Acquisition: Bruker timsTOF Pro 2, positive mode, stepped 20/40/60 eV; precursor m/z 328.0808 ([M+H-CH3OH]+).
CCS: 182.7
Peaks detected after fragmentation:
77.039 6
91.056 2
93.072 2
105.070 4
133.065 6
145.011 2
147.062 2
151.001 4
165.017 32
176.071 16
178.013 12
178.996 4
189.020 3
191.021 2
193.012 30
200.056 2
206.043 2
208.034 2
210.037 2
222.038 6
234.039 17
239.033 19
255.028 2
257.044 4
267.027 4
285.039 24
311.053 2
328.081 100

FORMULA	C19H18FNO3S
SMILES	COCc1c(C(=O)NCCOc2ccccc2)sc2cccc(F)c12
NAME	4-fluoro-3-(methoxymethyl)-N-(2-phenoxyethyl)-1-benzothiophene-2-carboxamide
